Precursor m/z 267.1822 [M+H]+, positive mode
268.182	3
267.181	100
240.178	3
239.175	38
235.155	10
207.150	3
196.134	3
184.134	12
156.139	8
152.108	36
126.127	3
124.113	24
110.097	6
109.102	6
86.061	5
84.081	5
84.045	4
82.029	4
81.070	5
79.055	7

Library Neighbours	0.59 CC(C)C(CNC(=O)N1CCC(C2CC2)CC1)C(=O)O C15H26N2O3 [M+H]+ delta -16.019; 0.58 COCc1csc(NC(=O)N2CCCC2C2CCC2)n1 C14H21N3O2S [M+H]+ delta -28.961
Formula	C13H22N4O2
Fragments	235.155 C12H19N4O+; 184.134 C10H18NO2+; 156.139 C9H18NO+; 152.108 C9H14NO+; 124.113 C8H14N+; 110.097 C7H12N+; 109.102 C8H13+; 79.055 C6H7+
Neutral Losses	CH4O (methanol) to 235.155
Smiles	n1cc(C(=O)N2CCCCC(CCOC)C2)n(C)n1
Instrument	Bruker timsTOF Pro 2
Collision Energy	stepped 20/40/60 eV
Ccs	160.7
